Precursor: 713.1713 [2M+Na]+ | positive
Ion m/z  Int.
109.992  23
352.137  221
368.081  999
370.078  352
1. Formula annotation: C14H20ClN3O3S
2. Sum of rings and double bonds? 6
3. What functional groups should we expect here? amide, aniline nitrogen, sulfonamide, benzene ring, pyrrolidine, aryl chloride
4. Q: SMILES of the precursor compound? CCS(=O)(=O)NCC(=O)NC1CCN(c2cccc(Cl)c2)C1
5. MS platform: Bruker timsTOF Pro 2
6. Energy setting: stepped 20/40/60 eV
7. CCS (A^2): 234.7
